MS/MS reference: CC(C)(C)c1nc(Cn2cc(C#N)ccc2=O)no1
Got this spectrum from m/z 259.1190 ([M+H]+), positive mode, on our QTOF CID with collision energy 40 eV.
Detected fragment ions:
Peak m/z         abundance [%]
=================================
147.0668         2
133.0402         4
130.0403         3
121.0400         74
120.0557         5
105.0450         100
103.0293         69
93.0449          6
78.0342          18
76.0182          5
CCS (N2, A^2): 162.8
